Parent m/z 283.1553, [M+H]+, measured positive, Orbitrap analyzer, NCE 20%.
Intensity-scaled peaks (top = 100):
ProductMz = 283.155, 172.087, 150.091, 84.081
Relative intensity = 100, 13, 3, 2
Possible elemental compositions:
C16H18N4O (-0.1 ppm), C13H27FOS2 (-2.5 ppm), C13H19FN4O2 (-4.2 ppm); 9 CHNOPSFCl formulas within 5 ppm
Which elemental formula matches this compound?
C16H18N4O
What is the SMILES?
O=C1NCCCCC1Nc1ccnc(-c2ccccc2)n1
